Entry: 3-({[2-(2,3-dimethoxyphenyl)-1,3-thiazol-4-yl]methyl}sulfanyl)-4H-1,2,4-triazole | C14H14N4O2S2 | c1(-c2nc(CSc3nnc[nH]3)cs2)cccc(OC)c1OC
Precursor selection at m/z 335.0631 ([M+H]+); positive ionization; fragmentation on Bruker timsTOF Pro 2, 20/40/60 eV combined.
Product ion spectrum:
70.997   3; 137.061   8 <C8H9O2+>; 149.048   5; 164.072   13; 200.071   2; 219.036   7; 234.059   100 <C12H12NO2S+>; 266.032   4 <C12H12NO2S2+>; 335.064   32 <C14H15N4O2S2+>
